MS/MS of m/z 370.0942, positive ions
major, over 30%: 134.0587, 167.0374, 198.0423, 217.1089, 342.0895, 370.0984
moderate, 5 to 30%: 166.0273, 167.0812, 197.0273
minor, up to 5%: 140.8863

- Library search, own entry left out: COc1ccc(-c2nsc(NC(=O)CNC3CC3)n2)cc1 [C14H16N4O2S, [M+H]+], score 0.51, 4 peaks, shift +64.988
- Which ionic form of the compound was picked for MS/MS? [M+Na]+
- Formulas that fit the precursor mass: C15H17N5O3S (-0.7 ppm), C15H17F4N3S (-8.5 ppm), C14H18FNO8 (+9.6 ppm); 80 CHNOPSFCl formulas within 10 ppm
- Give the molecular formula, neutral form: C15H17N5O3S
- Structure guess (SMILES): O=C1NCCCCC1Sc1nnnn1-c1ccc2c(c1)OCCO2
- Which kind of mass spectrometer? Bruker timsTOF Pro 2
- Collision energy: 20/40/60 eV combined
- Collision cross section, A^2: 261.5
